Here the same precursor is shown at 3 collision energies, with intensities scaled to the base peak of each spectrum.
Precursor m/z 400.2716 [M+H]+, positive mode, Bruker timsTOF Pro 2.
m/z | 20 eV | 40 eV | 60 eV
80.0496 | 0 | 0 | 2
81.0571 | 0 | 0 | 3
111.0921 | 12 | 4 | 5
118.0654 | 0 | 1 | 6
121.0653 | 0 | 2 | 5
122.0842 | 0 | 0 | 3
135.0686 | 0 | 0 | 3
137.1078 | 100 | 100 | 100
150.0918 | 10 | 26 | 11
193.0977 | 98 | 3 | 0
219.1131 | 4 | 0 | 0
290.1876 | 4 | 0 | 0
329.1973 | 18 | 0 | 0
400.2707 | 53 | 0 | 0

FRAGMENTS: 329.1973 C18H25N4O2+, 193.0977 C10H13N2O2+, 150.0918 C9H12NO+, 137.1078 C8H13N2+, 111.0921 C6H11N2+
FORMULA: C22H33N5O2
SMILES: COc1ccc(C(CNC(=O)NC(C)c2c(C)nn(C)c2C)N2CCCC2)cc1
